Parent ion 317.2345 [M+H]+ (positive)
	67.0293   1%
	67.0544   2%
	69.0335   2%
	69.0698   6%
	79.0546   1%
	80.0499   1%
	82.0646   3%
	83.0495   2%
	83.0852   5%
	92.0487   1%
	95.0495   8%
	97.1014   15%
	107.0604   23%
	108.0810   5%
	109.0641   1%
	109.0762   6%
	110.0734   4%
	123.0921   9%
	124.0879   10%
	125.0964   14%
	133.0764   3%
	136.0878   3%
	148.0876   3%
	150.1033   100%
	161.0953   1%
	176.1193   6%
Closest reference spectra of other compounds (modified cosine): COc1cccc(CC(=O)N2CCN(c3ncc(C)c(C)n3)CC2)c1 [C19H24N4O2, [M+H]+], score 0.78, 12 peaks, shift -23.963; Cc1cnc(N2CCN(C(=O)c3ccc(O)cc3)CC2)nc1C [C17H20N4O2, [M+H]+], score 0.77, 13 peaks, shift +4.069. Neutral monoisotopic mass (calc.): 316.2263. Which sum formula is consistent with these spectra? C18H28N4O. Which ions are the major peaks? 150.1033 C8H12N3+, 125.0964 C8H13O+, 124.0879 C6H10N3+, 109.0762 C6H9N2+, 107.0604 C6H7N2+, 97.1014 C7H13+, 95.0495 C6H7O+, 69.0698 C5H9+. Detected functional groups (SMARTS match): amide, piperazine, pyrimidine. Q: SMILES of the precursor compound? Cc1cc(C)nc(N2CCN(C(=O)C3C(C)(C)C3(C)C)CC2)n1. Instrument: Bruker timsTOF Pro 2. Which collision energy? 60 eV. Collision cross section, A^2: 179.4.
